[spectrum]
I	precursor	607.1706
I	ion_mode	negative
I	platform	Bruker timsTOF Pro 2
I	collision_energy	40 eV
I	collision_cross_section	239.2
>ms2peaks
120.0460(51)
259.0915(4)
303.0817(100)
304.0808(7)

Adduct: [2M-H]-
Precursor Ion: C30H31N4O6S2-
Formula: C15H16N2O3S
Rdbe: 9
Smiles: CCC(NC(=O)c1cccc(C(=O)O)c1)c1ncc(C)s1
